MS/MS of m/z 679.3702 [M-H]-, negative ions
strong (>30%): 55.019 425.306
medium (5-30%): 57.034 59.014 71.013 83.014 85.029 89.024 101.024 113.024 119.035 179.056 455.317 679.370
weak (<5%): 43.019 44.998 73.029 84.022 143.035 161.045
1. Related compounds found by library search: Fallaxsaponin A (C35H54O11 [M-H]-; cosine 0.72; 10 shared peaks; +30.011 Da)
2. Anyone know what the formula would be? C36H56O12
3. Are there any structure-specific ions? 113.024 = hexuronic-acid or hexose ring fragment, 59.014 = acetate or sugar cross-ring ion
4. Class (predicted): Lipids and lipid-like molecules / Prenol lipids
5. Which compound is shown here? Tenuifolin
6. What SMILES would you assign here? OC1C(CO)OC(OC2C(O)CC3(C)C(CCC4(C)C3CC=C3C5CC(C)(C)CCC5(C(=O)O)CCC34CO)C2(C)C(=O)O)C(O)C1O
7. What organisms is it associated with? Polygala tenuifolia, Polygala japonica and others
8. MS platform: Orbitrap ID-X, MSn scans merged into one pseudo-MS2
9. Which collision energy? stepped or merged NCE 20/30/40/60
